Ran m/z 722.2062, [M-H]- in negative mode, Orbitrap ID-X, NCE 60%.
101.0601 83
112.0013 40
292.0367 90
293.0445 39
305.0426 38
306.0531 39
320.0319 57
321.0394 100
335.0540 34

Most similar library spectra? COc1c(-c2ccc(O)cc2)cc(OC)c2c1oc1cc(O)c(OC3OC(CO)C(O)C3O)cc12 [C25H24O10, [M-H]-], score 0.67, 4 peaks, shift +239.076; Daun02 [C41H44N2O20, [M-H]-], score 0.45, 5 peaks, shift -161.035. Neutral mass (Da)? 723.2139. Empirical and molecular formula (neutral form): C34H36F3NO13. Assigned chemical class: Phenylpropanoids and polyketides / Anthracyclines. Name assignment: Valrubicin. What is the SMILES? CCCCC(=O)OCC(=O)C1(O)Cc2c(O)c3c(c(O)c2C(OC2CC(NC(=O)C(F)(F)F)C(O)C(C)O2)C1)C(=O)c1c(OC)cccc1C3=O.
